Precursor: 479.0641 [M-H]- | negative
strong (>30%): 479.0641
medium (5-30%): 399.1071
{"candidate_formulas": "C18H18ClN6O6P (0.0 ppm), C12H23Cl2F4N4O5P (-1.1 ppm), C21H20O11S (-2.6 ppm), C23H9FN8O4 (-3.5 ppm), C16H23ClFN6O2PS2 (-4.2 ppm); 254 CHNOPSFCl formulas within 5 ppm", "formula": "C21H20O11S", "groups": "phenol; methoxy; sulfate ester; benzene ring", "smiles": "COc1c2c(c(O)c3c(=O)c4c(OC)c(OS(=O)(=O)O)ccc4oc13)C1CCCC(C)(O2)O1", "instrument": "Orbitrap ID-X", "collision_energy": "20% (normalized)"}
